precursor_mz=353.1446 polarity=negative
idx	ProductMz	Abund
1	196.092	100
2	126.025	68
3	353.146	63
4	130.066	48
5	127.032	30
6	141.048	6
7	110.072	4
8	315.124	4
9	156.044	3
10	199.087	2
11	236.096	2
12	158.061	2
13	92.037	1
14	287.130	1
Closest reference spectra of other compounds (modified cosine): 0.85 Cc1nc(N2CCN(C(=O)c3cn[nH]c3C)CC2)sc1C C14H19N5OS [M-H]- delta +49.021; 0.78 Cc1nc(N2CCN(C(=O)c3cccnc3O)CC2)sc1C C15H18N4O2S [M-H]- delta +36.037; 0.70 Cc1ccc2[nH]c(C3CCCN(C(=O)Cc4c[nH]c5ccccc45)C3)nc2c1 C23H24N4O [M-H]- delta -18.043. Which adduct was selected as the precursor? [M-H]-. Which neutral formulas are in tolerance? C19H22N4OS (+1.3 ppm), C10H22F4N4O5 (-2.1 ppm), C17H29Cl2FO2 (-2.8 ppm), C12H27N4O4PS (+7.9 ppm), C11H23FN6O4S (+9.4 ppm); 66 CHNOPSFCl formulas within 10 ppm. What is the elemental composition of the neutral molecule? C19H22N4OS. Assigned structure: Cc1nc(N2CCN(C(=O)c3c(C)[nH]c4ccccc34)CC2)sc1C. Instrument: Bruker timsTOF Pro 2. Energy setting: 40 eV. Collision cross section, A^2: 193.9.
